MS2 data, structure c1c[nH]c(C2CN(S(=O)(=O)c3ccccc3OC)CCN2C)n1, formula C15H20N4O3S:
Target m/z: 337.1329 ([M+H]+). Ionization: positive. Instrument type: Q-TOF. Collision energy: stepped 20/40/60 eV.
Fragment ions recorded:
69.047 / 7 C3H5N2+, 81.046 / 2 C4H5N2+, 82.054 / 5 C4H6N2+, 83.062 / 2 C4H7N2+, 96.069 / 4 C5H8N2+, 97.077 / 100 C5H9N2+, 269.096 / 92 C12H17N2O3S+, 337.134 / 46 C15H21N4O3S+
